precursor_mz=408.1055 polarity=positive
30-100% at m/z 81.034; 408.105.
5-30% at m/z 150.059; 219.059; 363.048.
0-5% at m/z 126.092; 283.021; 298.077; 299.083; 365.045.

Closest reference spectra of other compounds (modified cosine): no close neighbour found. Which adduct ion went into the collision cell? [M+H]+. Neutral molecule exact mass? 407.0973. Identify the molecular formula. C18H21N3O4S2. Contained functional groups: sulfonamide; thioether; benzene ring; furan; pyrimidine. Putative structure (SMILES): c1ccc2nc(SCCCS(=O)(=O)N(C)C)n(Cc3ccco3)c(=O)c2c1. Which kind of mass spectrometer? Bruker timsTOF Pro 2. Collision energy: 20 eV. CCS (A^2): 189.6.
